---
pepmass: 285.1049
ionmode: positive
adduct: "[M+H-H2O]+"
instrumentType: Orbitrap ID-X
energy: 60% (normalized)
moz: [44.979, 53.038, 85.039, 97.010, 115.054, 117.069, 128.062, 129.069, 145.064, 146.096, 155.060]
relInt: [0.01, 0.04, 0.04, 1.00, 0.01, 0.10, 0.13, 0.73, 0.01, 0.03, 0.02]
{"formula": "C16H18N2O2S", "groups": "alcohol; urea; benzene ring; thiophene", "smiles": "O=C(NCc1cccs1)NCC1(O)CCc2ccccc21"}
